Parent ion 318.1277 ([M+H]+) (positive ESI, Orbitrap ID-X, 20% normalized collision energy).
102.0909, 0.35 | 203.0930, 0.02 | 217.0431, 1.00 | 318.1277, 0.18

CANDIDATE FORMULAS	C12H22ClF2NO4 (-0.4 ppm), C16H19N3O2S (+2.0 ppm), C15H24ClNO2S (-3.8 ppm); 23 CHNOPSFCl formulas within 5 ppm
FORMULA	C16H19N3O2S
GROUPS	alcohol, urea, pyridine, pyrrolidine, thiophene
SMILES	Cc1ccc(-c2ncccc2NC(=O)N2CCCC2CO)s1
